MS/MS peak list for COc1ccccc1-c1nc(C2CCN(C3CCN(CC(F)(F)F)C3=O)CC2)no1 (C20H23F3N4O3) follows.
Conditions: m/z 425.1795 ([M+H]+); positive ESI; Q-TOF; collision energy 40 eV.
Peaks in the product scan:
135.0454 100
260.1405 9
247.1063 7
127.0875 5
108.0709 3
77.0396 3
